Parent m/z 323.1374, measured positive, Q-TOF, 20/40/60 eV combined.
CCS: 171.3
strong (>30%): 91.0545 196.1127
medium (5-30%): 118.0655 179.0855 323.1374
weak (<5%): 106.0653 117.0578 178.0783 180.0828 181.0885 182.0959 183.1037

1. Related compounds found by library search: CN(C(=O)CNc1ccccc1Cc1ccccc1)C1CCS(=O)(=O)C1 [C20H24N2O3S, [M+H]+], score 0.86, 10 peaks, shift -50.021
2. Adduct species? [M+H]+
3. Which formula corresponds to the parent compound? C17H17F3N2O
4. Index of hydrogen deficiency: 9
5. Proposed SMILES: O=C(CNc1ccccc1Cc1ccccc1)NCC(F)(F)F
6. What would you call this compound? 2-[(2-benzylphenyl)amino]-N-(2,2,2-trifluoroethyl)acetamide
